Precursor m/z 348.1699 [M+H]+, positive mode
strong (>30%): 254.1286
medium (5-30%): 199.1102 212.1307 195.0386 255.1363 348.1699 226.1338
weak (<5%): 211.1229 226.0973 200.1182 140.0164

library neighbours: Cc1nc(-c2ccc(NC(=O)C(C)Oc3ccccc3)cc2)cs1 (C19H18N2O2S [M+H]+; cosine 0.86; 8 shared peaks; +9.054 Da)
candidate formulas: C12H27ClFN3O5 (+0.9 ppm), C21H21N3O2 (-2.2 ppm), C14H26F4NO2P (-3.2 ppm), C14H21N9S (-4.1 ppm), C13H28ClF2N3OS (+4.8 ppm); 25 CHNOPSFCl formulas within 5 ppm
formula: C21H21N3O2
groups: amide, benzene ring, imidazole
smiles: CC(Oc1ccccc1)C(=O)Nc1cccc(-c2cnc3n2CCC3)c1
instrument: Orbitrap ID-X
collision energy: NCE 45%
